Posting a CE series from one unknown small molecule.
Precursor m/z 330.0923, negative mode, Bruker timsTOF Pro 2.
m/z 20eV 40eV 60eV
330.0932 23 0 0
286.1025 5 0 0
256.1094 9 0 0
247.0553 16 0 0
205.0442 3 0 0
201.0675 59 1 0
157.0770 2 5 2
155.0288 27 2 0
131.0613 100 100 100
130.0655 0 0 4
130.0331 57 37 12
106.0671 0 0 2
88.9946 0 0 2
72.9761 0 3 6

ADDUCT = [M-H]-
FRAGMENTS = 247.0553 C12H11N2O2S-; 201.0675 C11H9N2O2-; 130.0331 C5H8NOS-
FORMULA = C16H17N3O3S
NAME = 2-{[4-hydroxy-1-(2-methylphenyl)-6-oxo-1,6-dihydropyrimidin-2-yl]sulfanyl}-N-(prop-2-en-1-yl)acetamide
SMILES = S(CC(=O)NCC=C)c1nc(O)cc(=O)n1-c1ccccc1C
